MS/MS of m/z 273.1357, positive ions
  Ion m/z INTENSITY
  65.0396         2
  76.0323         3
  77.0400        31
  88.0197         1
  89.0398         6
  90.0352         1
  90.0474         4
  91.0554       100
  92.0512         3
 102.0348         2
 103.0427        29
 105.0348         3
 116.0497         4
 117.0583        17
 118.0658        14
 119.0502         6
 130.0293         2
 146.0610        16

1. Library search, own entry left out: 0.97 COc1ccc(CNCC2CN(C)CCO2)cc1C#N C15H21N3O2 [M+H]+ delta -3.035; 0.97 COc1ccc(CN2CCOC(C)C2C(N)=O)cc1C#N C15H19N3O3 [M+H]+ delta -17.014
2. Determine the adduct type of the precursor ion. [M+H]+
3. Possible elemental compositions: C6H18ClFN8O (+3.0 ppm), C14H16N4O2 (+4.0 ppm), C11H20ClF3N2 (+6.3 ppm), C9H17ClN8 (+7.2 ppm), C11H20N4O2S (-8.4 ppm); 20 CHNOPSFCl formulas within 10 ppm
4. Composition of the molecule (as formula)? C14H16N4O2
5. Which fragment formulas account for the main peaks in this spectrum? 103.0427 C7H5N+, 91.0554 C7H7+, 77.0400 C6H5+
6. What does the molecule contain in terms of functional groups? methoxy, nitrile, benzene ring
7. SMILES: CCCc1nnc(NCc2ccc(OC)c(C#N)c2)o1
8. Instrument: Bruker timsTOF Pro 2
9. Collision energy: 60 eV
10. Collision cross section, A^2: 171.1
